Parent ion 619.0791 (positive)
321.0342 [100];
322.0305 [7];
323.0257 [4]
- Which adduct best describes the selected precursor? [2M+Na]+
- Give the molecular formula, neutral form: C12H14N2O3S2
- Ion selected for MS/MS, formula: C24H28N4NaO6S4+
- MS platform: Bruker timsTOF Pro 2
- Collision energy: 20 eV
- Collision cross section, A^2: 246.0
